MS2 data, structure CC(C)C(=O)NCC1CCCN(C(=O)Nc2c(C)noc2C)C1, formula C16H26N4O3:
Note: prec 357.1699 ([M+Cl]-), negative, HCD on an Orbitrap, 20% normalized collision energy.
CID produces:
major [>30%] at m/z 321.193 [C16H25N4O3-] 357.170.
moderate [5-30%] at m/z 183.150 [C10H19N2O-] 280.166 [C14H22N3O3-].
